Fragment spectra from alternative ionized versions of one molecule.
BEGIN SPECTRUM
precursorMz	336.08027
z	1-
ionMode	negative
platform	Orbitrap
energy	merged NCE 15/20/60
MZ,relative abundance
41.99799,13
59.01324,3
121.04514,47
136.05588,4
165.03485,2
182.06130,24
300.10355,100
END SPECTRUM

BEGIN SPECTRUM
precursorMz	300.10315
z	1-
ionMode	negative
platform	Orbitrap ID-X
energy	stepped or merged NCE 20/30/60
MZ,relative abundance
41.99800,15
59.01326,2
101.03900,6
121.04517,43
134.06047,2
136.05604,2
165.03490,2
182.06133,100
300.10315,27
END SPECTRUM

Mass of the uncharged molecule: 301.1109 from 336.08027 as [M+Cl]-; 301.1104 from 300.10315 as [M-H]-.
{"formula": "C17H16FNO3", "fragments": "from the [M+Cl]- precursor, 300.10355 C17H15FNO3-; 136.05588 C8H7FN-; 121.04514 C8H6F-; 59.01324 C2H3O2-; 41.99799 CNO-", "smiles": "O=C(O)CC(NC(=O)Cc1ccccc1)c1cccc(F)c1"}
